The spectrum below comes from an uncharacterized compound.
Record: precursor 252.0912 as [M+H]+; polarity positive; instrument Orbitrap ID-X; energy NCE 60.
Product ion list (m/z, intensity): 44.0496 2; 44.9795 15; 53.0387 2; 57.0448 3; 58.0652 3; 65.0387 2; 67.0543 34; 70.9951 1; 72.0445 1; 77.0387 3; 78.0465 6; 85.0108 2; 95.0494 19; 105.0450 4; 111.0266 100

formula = C10H13N5OS
smiles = CC(c1cccs1)N(C)C(=O)Cn1cnnn1
